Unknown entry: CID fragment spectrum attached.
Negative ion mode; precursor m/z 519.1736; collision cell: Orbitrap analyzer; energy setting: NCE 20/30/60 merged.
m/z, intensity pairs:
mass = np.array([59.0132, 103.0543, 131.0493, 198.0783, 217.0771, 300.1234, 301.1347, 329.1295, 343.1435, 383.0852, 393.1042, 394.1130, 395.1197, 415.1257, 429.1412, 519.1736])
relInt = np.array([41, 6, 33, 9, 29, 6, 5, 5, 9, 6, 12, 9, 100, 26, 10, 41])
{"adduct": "[M-H]-", "formula": "C26H27F3N2O6", "smiles": "CC(C)(CO)c1cc2cc(NC(=O)C3(c4ccc5c(c4)OC(F)(F)O5)CC3)c(F)cc2n1CC(O)CO", "name": "Tezacaftor"}
